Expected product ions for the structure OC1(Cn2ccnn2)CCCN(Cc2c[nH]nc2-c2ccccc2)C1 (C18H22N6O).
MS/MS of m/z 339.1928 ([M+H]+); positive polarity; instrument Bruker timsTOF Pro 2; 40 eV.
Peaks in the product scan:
strong (>30%): 157.077 [C10H9N2+]
medium (5-30%): 96.082 [C6H10N+] 114.092 [C6H12NO+] 130.066 140.050 [C10H6N+] 183.125 [C8H15N4O+]
weak (<5%): 85.066 [C5H9O+] 103.055 165.114 [C8H13N4+]
CCS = 173.6
